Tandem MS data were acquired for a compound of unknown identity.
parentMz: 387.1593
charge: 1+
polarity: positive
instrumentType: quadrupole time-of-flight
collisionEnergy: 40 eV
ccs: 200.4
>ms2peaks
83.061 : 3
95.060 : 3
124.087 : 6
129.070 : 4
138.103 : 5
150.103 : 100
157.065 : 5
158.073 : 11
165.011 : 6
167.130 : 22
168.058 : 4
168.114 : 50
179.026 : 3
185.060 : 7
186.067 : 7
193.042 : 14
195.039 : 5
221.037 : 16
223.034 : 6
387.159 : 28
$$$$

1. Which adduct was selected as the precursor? [M+H]+
2. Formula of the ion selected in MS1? C20H24ClN4O2+
3. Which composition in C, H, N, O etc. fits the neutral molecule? C20H23ClN4O2
4. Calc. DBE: 11
5. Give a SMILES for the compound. CCc1nc2n(n1)CC(NC(=O)C1CC13CCOc1ccc(Cl)cc13)CC2
